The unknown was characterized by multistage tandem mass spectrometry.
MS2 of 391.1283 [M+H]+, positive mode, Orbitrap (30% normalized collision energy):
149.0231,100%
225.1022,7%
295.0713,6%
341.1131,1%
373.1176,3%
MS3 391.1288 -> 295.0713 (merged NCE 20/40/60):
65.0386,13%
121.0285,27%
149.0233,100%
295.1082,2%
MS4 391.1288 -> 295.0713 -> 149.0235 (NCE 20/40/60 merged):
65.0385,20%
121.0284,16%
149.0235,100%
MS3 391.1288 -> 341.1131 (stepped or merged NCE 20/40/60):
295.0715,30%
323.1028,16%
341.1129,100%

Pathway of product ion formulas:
C22H19N2O5+ -(C6H8O)-> C16H11N2O4+ -(C8H6N2O)-> C8H5O3+
C22H19N2O5+ -(C4H2)-> C18H17N2O5+
FORMULA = C22H18N2O5
SMILES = c1c(C(=O)Nc2ccc3c(c2)N(C(=O)c2ccco2)CCC3)ccc2c1OCO2
